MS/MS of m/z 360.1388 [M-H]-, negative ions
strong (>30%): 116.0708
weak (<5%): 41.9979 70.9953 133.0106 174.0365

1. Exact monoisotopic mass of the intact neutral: 361.1460
2. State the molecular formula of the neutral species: C18H23N3O3S
3. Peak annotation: 41.9979 CNO-
4. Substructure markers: 41.9979 = cyanate
5. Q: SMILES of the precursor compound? CCCc1cc(-c2nc(CC(=O)NC(C(=O)O)C(C)C)cs2)ccn1
6. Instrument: Orbitrap ID-X
7. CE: NCE 30%
